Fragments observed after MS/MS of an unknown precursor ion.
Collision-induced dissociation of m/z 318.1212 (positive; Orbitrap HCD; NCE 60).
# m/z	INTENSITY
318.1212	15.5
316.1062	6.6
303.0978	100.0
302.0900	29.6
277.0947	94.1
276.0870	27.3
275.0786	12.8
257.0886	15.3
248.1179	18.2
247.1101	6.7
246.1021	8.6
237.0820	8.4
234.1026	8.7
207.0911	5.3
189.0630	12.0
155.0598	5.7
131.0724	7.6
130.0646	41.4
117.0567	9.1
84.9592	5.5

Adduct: [M+H]+
Formula: C17H14F3N3
Smiles: n1c(C)c(-c2ccccc2)c2nc3c(c(C(F)(F)F)n12)CCC3
Name: 2-methyl-3-phenyl-8-(trifluoromethyl)-6,7-dihydro-5H-cyclopenta[d]pyrazolo[1,5-a]pyrimidine
